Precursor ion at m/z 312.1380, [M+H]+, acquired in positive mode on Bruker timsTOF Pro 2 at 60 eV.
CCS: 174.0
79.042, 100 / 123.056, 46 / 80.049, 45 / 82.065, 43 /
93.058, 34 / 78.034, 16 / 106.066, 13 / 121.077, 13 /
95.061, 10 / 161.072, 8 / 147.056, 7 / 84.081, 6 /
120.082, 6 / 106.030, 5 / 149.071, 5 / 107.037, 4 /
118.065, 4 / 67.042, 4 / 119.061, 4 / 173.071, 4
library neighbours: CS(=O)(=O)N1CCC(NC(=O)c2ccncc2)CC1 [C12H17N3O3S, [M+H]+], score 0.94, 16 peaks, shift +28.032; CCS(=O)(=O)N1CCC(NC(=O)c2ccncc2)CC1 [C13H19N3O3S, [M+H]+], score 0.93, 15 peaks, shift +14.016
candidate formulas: C14H21N3O3S (+1.2 ppm), C16H22ClNO3 (+6.1 ppm), C14H21F4NS (-7.6 ppm); 35 CHNOPSFCl formulas within 10 ppm
formula: C14H21N3O3S
smiles: CCCS(=O)(=O)N1CCC(NC(=O)c2ccncc2)CC1
